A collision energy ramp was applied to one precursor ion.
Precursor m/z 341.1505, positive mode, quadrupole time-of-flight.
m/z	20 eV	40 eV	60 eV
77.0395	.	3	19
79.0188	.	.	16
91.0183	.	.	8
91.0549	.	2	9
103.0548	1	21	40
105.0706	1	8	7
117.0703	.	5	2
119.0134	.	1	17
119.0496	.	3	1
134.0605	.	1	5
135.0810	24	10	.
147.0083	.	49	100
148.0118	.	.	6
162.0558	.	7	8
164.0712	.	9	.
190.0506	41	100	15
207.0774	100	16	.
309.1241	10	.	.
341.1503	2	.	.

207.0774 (C10H11N2O3+) rules the low-energy spectrum, and 147.0083 (C8H3O3+) rules the high-energy one.
Which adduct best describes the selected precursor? [M+H]+. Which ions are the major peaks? 309.1241 C18H17N2O3+; 207.0774 C10H11N2O3+; 190.0506 C10H8NO3+; 147.0083 C8H3O3+; 135.0810 C9H11O+; 119.0134 C7H3O2+; 103.0548 C8H7+; 77.0395 C6H5+. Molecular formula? C19H20N2O4. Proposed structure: C(COC)(NC(=O)c1ccc2c(c1)C(=O)NCCO2)c1ccccc1. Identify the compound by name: N-(2-methoxy-1-phenylethyl)-5-oxo-2,3,4,5-tetrahydro-1,4-benzoxazepine-7-carboxamide.
